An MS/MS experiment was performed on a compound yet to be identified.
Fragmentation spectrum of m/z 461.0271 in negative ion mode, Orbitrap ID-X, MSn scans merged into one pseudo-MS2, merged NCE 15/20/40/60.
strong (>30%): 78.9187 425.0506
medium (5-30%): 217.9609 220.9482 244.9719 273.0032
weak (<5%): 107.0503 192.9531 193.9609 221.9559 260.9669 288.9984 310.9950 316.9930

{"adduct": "[M+Cl]-", "neutral_mass": "426.0579", "precursor_ion": "C21H19BrClN2O3-", "fragments": "425.0506 C21H18BrN2O3-, 244.9719 C11H6BrN2-, 78.9187 Br-", "neutral_losses": "ClH (hydrogen chloride) to 425.0506", "diagnostic_ions": "78.9187 = bromide", "formula": "C21H19BrN2O3", "rdbe": "13", "groups": "ketone, carbamate, benzene ring, indole, pyrrolidine, aryl bromide", "smiles": "c1c(Br)ccc2[nH]cc(C(=O)C3CCCN3C(=O)OCc3ccccc3)c12"}
